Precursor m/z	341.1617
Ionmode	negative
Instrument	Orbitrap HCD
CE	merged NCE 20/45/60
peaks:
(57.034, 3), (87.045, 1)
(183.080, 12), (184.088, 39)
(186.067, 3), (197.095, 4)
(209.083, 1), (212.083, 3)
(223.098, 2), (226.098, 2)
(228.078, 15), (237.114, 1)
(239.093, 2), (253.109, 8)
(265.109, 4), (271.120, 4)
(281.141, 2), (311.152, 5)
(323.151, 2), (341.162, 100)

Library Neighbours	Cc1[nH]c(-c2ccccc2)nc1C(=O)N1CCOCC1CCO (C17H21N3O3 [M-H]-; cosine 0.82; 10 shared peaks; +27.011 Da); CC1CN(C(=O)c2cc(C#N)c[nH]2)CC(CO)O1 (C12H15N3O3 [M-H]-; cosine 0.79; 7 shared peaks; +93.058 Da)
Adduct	[M-H]-
Candidate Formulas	C18H22N4O3 (-0.6 ppm), C13H22F4N4O2 (+3.2 ppm), C15H28F2O4S (+3.9 ppm); 24 CHNOPSFCl formulas within 5 ppm
Formula	C18H22N4O3
Smiles	O=C(c1ccc(-c2n[nH]c(C3CC3)n2)cc1)N1CCOCC1CCO
